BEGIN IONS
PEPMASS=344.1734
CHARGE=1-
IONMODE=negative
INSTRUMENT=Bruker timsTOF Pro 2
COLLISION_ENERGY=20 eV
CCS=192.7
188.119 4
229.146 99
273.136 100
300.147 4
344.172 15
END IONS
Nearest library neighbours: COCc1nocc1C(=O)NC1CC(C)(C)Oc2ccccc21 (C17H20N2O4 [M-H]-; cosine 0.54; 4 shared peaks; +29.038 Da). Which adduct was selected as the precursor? [M-H]-. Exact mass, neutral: 345.1801. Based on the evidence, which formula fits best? C17H23N5O3. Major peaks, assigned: 300.147 C15H18N5O2-; 188.119 C11H14N3-. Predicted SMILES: COCc1nocc1C(=O)NC1CCN(c2cc(C)nc(C)n2)CC1.
